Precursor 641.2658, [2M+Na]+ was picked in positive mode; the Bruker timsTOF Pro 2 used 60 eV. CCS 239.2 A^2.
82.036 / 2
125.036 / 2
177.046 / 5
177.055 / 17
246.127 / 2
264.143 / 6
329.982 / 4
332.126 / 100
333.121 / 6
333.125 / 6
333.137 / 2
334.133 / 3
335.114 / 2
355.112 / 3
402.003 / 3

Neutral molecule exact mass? 309.1376
Assigned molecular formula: C16H20FNO4
Note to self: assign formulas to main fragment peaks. 332.126 C16H20FNNaO4+
Suggested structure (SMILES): CCOc1ccc(NC(=O)C2CCCC(C(=O)O)C2)c(F)c1
